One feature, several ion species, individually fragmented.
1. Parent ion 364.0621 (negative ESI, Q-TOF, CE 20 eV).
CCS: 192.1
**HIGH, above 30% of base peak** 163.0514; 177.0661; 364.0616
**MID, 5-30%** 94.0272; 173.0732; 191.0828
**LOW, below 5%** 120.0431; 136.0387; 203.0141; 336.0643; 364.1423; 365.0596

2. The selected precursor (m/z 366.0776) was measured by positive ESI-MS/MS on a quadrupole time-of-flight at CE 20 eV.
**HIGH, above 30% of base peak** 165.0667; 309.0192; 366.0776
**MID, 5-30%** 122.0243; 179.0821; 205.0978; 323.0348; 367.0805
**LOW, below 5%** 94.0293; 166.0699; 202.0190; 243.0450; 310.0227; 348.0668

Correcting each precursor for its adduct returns 365.0694 from 364.0621 as [M-H]-, 365.0703 from 366.0776 as [M+H]+.
- Give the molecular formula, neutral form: C17H17Cl2N3O2
- Can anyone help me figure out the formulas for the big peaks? from the [M-H]- precursor, 191.0828 C10H11N2O2-, 177.0661 C9H9N2O2-, 163.0514 C8H7N2O2-
- In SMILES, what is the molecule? CC1CN(c2cc(Cl)ccc2Cl)CCN1C(=O)c1cccc(=O)[nH]1
